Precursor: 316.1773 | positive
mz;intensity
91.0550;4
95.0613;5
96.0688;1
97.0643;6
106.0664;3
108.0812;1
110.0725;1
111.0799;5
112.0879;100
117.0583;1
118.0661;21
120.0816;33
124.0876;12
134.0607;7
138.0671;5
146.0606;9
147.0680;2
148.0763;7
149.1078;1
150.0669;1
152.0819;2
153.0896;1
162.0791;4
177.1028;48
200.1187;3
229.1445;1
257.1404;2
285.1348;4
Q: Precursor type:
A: [M+H]+
Q: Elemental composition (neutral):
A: C16H21N5O2
Q: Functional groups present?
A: amide; aniline nitrogen; benzene ring; pyrazole
Q: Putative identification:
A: 3-({[(1,3-dimethyl-1H-pyrazol-5-yl)carbamoyl]methyl}amino)-N,2-dimethylbenzamide
Q: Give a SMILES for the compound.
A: CNC(=O)c1cccc(NCC(=O)Nc2cc(C)nn2C)c1C
Q: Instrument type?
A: Bruker timsTOF Pro 2
Q: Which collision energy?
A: 40 eV
Q: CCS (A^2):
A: 170.3
